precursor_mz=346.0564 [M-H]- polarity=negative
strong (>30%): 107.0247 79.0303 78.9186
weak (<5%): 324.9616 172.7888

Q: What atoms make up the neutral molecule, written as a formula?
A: C16H18BrN3O
Q: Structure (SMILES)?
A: O=C(Cc1ccn[nH]1)N1CCC(c2ccc(Br)cc2)CC1
Q: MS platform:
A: Bruker timsTOF Pro 2
Q: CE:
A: 60 eV
Q: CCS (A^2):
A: 174.6
